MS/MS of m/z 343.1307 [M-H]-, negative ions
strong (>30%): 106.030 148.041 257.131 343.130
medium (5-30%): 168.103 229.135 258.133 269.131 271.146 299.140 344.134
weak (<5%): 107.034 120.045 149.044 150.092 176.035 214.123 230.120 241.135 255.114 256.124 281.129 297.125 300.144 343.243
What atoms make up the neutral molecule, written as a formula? C18H20N2O5. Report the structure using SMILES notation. O=C1COc2cc(C(=O)N3C(C(=O)O)CC4CCCCC43)ccc2N1. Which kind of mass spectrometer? Bruker timsTOF Pro 2. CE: stepped 20/40/60 eV. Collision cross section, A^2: 185.8.
